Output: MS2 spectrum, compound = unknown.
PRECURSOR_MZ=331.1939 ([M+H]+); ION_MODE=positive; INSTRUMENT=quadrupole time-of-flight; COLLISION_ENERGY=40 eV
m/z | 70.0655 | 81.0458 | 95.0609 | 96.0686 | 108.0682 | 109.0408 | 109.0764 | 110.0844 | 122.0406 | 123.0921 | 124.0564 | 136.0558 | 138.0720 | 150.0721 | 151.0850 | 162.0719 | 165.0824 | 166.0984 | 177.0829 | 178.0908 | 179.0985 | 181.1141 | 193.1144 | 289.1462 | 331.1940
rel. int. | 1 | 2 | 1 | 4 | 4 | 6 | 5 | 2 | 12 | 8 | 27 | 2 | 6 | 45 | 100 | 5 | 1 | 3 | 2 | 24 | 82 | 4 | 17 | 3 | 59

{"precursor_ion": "C18H24FN4O+", "fragments": "193.1144 C11H14FN2+, 179.0985 C10H12FN2+, 178.0908 C10H11FN2+, 150.0721 C9H9FN+, 138.0720 C8H9FN+, 124.0564 C7H7FN+, 123.0921 C7H11N2+, 122.0406 C7H5FN+", "formula": "C18H23FN4O", "rdbe": "9", "name": "1-[4-(2-fluorophenyl)piperazin-1-yl]-2-[2-(propan-2-yl)-1H-imidazol-1-yl]ethan-1-one", "smiles": "CC(C)c1nccn1CC(=O)N1CCN(c2ccccc2F)CC1"}
